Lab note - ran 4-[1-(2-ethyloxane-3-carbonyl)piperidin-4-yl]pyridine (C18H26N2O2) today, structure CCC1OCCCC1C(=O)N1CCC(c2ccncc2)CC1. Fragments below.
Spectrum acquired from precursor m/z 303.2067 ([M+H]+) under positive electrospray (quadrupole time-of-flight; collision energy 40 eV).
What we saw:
ion at 80.051, 20 C5H6N+; ion at 82.066, 8 C5H8N+; ion at 95.087, 18 C7H11+; ion at 113.097, 16 C7H13O+; ion at 117.058, 11 C8H7N+; ion at 118.066, 20 C8H8N+; ion at 120.082, 47 C8H10N+; ion at 130.066, 23 C9H8N+; ion at 131.074, 31 C9H9N+; ion at 132.081, 17 C9H10N+; ion at 144.082, 48 C10H10N+; ion at 146.097, 100 C10H12N+; ion at 161.108, 19 C10H13N2+; ion at 163.124, 96 C10H15N2+; ion at 189.103, 58 C11H13N2O+; ion at 203.155, 9 C13H19N2+; ion at 215.119, 9 C13H15N2O+; ion at 243.150, 11 C15H19N2O+; ion at 285.197, 33 C18H25N2O+; ion at 303.207, 10 C18H27N2O2+
